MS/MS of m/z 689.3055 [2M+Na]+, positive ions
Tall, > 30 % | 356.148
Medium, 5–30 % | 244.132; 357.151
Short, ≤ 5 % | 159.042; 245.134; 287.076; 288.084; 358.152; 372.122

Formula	C18H23NO5
Precursor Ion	C36H46N2NaO10+
Fragments	356.148 C18H23NNaO5+; 244.132 C13H19NNaO2+
Rdbe	8
Smiles	COc1cccc(CNC(=O)C2CC2C(=O)O)c1OC1CCCC1
Instrument	Bruker timsTOF Pro 2
Collision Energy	stepped 20/40/60 eV
Ccs	244.4
